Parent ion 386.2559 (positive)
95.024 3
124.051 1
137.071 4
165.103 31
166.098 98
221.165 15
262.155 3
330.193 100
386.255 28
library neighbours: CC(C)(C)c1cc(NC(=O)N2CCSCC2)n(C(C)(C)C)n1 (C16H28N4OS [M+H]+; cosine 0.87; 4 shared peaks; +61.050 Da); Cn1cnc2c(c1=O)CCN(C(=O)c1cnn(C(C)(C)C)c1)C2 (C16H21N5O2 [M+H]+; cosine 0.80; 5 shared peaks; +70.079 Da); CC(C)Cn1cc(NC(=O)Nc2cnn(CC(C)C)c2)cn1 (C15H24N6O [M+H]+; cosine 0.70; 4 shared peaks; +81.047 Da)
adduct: [M+H]+
formula: C21H31N5O2
precursor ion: C21H32N5O2+
fragments: 330.193 C17H24N5O2+, 166.098 C8H12N3O+, 165.103 C9H13N2O+
rdbe: 9
smiles: CCCn1nccc1C(=O)N1CC2(CCOCC2)C1c1cnn(C(C)(C)C)c1
instrument: Bruker timsTOF Pro 2
collision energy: 20 eV
ccs: 203.8
